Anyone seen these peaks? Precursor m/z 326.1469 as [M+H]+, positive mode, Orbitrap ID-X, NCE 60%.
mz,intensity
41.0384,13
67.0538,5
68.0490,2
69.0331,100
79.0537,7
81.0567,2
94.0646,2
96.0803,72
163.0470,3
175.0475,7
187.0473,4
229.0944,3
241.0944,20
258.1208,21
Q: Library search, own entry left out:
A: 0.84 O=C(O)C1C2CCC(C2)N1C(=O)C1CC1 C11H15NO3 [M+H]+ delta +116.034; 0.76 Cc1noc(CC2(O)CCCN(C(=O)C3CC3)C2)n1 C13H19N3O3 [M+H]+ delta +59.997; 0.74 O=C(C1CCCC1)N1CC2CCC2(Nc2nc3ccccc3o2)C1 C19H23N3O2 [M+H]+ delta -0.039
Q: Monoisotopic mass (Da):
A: 325.1402
Q: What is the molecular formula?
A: C16H18F3N3O
Q: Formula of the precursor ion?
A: C16H19F3N3O+
Q: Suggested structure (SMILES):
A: O=C(C1CC1)N1CCC2CN(c3ccc(C(F)(F)F)cn3)CC21
